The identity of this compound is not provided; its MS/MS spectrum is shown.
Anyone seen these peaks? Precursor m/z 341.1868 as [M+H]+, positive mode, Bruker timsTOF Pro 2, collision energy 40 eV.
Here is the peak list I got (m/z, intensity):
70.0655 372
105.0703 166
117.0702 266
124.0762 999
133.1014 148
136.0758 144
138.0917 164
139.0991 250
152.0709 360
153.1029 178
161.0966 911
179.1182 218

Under [M+H]+, neutral M equals 341.1868 - 1.0073 = 340.1795 Da.
There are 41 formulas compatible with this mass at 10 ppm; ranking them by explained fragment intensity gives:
C13H24N8OS +0.4 ppm, 100%
C17H25FN2O4 -0.9 ppm, 100%
C20H24N2O3 +2.4 ppm, 100%
C15H25ClN6O +5.0 ppm, 100%
C14H25N6O2P +5.5 ppm, 100%
Equal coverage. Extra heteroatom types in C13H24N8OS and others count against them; C20H24N2O3 stands (+2.4 ppm, RDBE 10).
Fragments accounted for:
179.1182 C10H15N2O+, loss of C10H10O2
161.0966 C11H13O+, loss of C9H12N2O2
153.1029 C8H13N2O+, loss of C12H12O2
139.0991 C8H13NO+, loss of C12H12NO2
138.0917 C8H12NO+, loss of C12H13NO2
124.0762 C7H10NO+, loss of C13H15NO2
117.0702 C9H9+, loss of C11H16N2O3
105.0703 C8H9+, loss of C12H16N2O3
70.0655 C4H8N+, loss of C16H17NO3; pyrrolinium (proline/pyrrolidine immonium)
For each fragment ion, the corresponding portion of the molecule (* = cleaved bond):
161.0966 *C(C)Oc1ccc2c(c1)CCC2
153.1029 *N1CCCC1c1cc(C)no1
139.0991 *CCCC(*)c1cc(C)no1
138.0917 *CCCC(*)c1cc(C)no1
Match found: C20H24N2O3 / Cc1cc(C2CCCN2C(=O)C(C)Oc2ccc3c(c2)CCC3)on1
